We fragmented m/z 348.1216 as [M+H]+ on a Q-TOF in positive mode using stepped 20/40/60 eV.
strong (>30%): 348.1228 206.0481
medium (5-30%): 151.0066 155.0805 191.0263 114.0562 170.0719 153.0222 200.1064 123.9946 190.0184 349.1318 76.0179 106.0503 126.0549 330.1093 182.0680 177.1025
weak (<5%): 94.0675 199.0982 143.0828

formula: C16H18ClN5O2
precursor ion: C16H19ClN5O2+
fragments: 206.0481 C10H9ClN3+, 170.0719 C10H8N3+, 155.0805 C7H11N2O2+, 153.0222 C7H6ClN2+, 151.0066 C7H4ClN2+, 123.9946 C6H3ClN+, 114.0562 C5H8NO2+, 76.0179 C5H2N+
groups: amide; lactam; nitrile; pyridine; aryl chloride
smiles: Clc1cc(C#N)c(C)nc1N1CC(N2CC(C(=O)NC)CC2=O)C1
